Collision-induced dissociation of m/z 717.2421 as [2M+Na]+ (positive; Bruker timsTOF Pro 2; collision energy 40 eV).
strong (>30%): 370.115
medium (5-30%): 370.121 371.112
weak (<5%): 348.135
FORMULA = C15H17F4N3O2
